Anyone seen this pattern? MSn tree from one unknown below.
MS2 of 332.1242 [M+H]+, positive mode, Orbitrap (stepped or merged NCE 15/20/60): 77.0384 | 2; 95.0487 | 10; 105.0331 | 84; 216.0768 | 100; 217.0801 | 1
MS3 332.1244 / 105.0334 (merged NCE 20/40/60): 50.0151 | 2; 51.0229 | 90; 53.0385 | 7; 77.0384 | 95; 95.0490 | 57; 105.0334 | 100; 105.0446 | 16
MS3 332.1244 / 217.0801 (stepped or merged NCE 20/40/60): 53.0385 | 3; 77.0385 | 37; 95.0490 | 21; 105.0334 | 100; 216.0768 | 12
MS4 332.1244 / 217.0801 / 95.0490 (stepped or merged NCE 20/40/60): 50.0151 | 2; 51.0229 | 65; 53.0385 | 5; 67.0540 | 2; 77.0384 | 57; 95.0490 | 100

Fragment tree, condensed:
C16H18N3O5+, minus C9H13N3O4 gives C7H5O+
formula: C16H17N3O5
smiles: O=C(Nc1ccn(C2CC(O)C(CO)O2)c(=O)n1)c1ccccc1
name: N4-Benzoyl-2'-deoxycytidine
